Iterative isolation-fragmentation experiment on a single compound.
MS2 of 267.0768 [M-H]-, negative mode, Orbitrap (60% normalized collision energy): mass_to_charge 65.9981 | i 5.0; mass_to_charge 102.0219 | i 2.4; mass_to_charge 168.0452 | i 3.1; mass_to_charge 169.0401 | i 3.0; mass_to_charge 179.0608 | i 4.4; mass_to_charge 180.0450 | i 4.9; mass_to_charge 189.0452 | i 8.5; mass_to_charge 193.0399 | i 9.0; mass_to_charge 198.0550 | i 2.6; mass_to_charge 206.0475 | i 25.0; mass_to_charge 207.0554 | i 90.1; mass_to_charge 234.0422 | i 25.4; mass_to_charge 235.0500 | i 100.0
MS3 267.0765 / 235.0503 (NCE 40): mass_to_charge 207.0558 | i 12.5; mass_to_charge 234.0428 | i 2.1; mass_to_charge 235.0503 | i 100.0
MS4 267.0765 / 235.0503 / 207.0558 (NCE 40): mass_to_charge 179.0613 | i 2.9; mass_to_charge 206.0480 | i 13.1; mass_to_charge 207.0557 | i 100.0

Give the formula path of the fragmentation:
C15H11N2O3-, minus CH4O gives C14H7N2O2-, minus CO gives C13H7N2O-
MolecularFormula: C15H12N2O3
SMILES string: COC(=O)c1[nH]c(=O)c2ccccc2c1-c1ccc[nH]1
